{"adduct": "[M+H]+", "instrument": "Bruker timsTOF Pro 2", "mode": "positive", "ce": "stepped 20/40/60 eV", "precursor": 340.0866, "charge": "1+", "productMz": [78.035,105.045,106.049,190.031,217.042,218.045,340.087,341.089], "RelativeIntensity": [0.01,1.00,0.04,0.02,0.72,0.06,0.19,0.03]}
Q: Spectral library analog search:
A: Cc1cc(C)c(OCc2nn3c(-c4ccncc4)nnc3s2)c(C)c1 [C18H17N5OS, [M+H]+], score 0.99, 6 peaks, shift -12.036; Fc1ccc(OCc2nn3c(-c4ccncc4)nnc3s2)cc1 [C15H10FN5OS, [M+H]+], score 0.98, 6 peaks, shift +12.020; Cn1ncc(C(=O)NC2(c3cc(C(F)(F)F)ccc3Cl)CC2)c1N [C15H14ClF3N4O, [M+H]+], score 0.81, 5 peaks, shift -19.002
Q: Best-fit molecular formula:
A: C16H13N5O2S
Q: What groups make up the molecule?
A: methoxy; benzene ring; pyridine
Q: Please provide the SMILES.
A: COc1ccc(OCc2nn3c(-c4ccncc4)nnc3s2)cc1
